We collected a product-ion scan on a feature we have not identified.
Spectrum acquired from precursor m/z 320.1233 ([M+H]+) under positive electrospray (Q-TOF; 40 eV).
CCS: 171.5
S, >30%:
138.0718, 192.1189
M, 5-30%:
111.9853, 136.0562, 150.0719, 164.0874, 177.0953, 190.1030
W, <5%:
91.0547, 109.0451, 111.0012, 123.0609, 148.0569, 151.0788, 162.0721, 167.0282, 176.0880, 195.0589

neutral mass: 319.1155
precursor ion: C16H19FN3OS+
fragments: 192.1189 C12H15FN+; 190.1030 C12H13FN+; 177.0953 C11H12FN+; 164.0874 C10H11FN+; 150.0719 C9H9FN+; 138.0718 C8H9FN+; 136.0562 C8H7FN+; 111.9853 C4H2NOS+
formula: C16H18FN3OS
rdbe: 9
groups: amide; aniline nitrogen; benzene ring; piperidine; thiazole; aryl fluoride
smiles: Cc1ccc(F)c(N2CCC(NC(=O)c3cscn3)CC2)c1
